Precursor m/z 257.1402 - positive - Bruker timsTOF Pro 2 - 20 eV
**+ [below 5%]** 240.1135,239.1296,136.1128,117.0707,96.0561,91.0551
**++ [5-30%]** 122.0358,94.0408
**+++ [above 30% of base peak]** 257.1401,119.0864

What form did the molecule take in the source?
[M+H]+
Computed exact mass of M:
256.1324
Deduce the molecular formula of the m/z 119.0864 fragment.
C9H11+
Neutral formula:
C14H16N4O
Double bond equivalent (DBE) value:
9
Compound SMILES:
Cc1ccc(CCNC(=O)c2nccnc2N)cc1
